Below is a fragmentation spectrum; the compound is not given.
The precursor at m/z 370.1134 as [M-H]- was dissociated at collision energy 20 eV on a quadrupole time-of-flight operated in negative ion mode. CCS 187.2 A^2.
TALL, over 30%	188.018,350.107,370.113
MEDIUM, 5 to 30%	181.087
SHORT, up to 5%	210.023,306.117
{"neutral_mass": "371.1203", "formula": "C17H22FNO5S", "groups": "carboxylic acid, amide, sulfone, benzene ring, aryl fluoride", "smiles": "CS(=O)(=O)c1ccc(F)c(NC(=O)CC2(CC(=O)O)CCCCC2)c1"}
